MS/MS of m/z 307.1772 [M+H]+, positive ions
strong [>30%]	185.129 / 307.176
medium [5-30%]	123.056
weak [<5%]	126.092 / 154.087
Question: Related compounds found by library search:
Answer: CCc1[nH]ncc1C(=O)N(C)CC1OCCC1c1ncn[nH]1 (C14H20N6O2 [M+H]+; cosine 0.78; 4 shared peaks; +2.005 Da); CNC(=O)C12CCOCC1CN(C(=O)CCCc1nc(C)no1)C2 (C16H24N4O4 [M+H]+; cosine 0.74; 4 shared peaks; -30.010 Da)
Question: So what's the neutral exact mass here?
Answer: 306.1692
Question: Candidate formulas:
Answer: C15H22N4O3 (+2.4 ppm), C15H30O2S2 (+3.9 ppm), C14H26O7 (+6.8 ppm), C15H25ClF2N2 (+8.1 ppm), C12H26N4O3S (-8.6 ppm); 15 CHNOPSFCl formulas within 10 ppm
Question: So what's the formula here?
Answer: C15H22N4O3
Question: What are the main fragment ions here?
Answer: 185.129 C9H17N2O2+, 123.056 C6H7N2O+
Question: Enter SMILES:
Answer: CNC(=O)C12CCOCC1CN(C(=O)CCc1c[nH]cn1)C2
Question: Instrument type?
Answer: Bruker timsTOF Pro 2
Question: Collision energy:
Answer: 20 eV
Question: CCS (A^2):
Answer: 175.9
